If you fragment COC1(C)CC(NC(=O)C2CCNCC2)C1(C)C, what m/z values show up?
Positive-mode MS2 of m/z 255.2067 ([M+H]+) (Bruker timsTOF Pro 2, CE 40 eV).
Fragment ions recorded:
m/z,intensidad %,asignación
67.0554,3,C5H7+
77.0398,4,C6H5+
84.0818,71,C5H10N+
93.0583,2,C6H7N+
93.0709,7,C7H9+
94.0663,26,C6H8N+
95.0865,46,C7H11+
112.0765,100,C6H10NO+
127.1126,5,C8H15O+
